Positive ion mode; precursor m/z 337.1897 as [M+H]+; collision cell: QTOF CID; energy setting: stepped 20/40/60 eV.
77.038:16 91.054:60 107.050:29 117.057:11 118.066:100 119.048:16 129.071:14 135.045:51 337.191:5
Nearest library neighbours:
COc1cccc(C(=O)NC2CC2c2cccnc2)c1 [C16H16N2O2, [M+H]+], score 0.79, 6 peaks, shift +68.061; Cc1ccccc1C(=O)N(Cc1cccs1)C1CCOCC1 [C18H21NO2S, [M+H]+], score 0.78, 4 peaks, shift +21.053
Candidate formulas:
C16H25ClN6 (-1.5 ppm), C21H24N2O2 (-4.0 ppm), C12H26FN6O2P (-4.4 ppm), C16H30ClFN2S (+6.5 ppm), C16H27F3N2S (-6.8 ppm); 29 CHNOPSFCl formulas within 10 ppm
Composition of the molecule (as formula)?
C21H24N2O2
Annotate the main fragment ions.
135.045 C8H7O2+, 118.066 C8H8N+, 91.054 C7H7+
Can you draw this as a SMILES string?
O=C(OC1CCc2cccnc21)c1ccc(CN2CCCCC2)cc1
